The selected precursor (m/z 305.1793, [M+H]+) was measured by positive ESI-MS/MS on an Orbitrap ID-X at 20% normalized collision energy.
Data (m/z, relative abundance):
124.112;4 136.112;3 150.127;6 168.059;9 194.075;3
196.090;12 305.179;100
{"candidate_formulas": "C16H24N4S (-0.5 ppm), C10H23F3N4O3 (-0.7 ppm), C13H25FN4OS (-4.2 ppm); 9 CHNOPSFCl formulas within 5 ppm", "formula": "C16H24N4S", "precursor_ion": "C16H25N4S+", "fragments": "196.090 C9H14N3S+; 168.059 C7H10N3S+; 150.127 C10H16N+", "groups": "tertiary amine, thioether, pyrrolidine, pyrimidine", "name": "4-methyl-2-(methylsulfanyl)-6-(3-{octahydrocyclopenta[c]pyrrol-2-yl}azetidin-1-yl)pyrimidine", "smiles": "CSc1nc(C)cc(N2CC(N3CC4CCCC4C3)C2)n1"}
